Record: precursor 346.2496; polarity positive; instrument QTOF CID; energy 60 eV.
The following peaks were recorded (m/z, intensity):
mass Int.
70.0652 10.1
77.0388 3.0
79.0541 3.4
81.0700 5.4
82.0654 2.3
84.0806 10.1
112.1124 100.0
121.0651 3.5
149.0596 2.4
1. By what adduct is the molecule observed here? [M+H]+
2. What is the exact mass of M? 345.2416
3. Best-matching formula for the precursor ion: C20H32N3O2+
4. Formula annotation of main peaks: 121.0651 C8H9O+; 112.1124 C7H14N+; 84.0806 C5H10N+; 81.0700 C6H9+; 79.0541 C6H7+; 77.0388 C6H5+; 70.0652 C4H8N+
5. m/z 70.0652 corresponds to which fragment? C4H8N+
6. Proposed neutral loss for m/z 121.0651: C12H23N3O
7. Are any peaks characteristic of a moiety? 84.0806 = tetrahydropyridinium (piperidine type); 77.0388 = phenyl
8. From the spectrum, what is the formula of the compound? C20H31N3O2
9. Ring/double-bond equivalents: 7
10. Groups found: amide; tertiary amine; benzene ring; piperidine; piperazine
11. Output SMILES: CCOc1cccc(C(=O)N2CCN(CC3CCCCN3C)CC2)c1
